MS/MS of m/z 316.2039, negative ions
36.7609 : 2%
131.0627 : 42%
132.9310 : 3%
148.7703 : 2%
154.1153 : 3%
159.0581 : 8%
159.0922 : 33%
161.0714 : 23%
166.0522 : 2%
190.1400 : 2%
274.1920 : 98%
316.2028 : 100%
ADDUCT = [M-H]-
NEUTRAL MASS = 317.2103
FORMULA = C18H27N3O2
SMILES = CC(=O)Nc1ccc(C)cc1NCC(=O)NC1CCC(C)CC1
INSTRUMENT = Bruker timsTOF Pro 2
COLLISION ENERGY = stepped 20/40/60 eV
CCS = 193.1
